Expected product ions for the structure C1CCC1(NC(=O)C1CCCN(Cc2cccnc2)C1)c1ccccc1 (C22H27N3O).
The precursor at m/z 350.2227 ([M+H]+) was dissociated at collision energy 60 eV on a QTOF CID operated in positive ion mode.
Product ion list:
peak_mz = [91.055, 103.055, 92.050, 131.086, 94.066, 116.063, 129.070, 77.039, 115.055, 175.123, 84.082, 110.061, 82.066, 127.087, 128.063, 65.039]
abundance = [100, 82, 61, 29, 27, 23, 15, 13, 11, 6, 6, 6, 4, 4, 3, 3]
